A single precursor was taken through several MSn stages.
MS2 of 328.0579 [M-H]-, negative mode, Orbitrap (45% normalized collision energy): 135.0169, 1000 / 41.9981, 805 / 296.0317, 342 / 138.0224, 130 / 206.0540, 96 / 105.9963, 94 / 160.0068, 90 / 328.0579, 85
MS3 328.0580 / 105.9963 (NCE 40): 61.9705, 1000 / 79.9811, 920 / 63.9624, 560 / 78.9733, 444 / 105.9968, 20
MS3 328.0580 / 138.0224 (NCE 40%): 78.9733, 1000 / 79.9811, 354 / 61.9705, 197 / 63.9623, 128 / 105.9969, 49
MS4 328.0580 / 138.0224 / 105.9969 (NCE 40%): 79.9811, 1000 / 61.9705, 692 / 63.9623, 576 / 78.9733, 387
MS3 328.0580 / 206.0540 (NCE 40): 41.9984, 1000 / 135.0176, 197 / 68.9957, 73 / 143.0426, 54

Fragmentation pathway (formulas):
C10H13F3N3O4S-, minus C8H9F3N2O2 gives C2H4NO2S-
C10H13F3N3O4S-, minus C7H5F3N2O gives C3H8NO3S-, minus CH4O gives C2H4NO2S-
Anyone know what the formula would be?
C10H14F3N3O4S
Any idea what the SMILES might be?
COCCS(=O)(=O)NC(=O)C(C)n1ccc(C(F)(F)F)n1
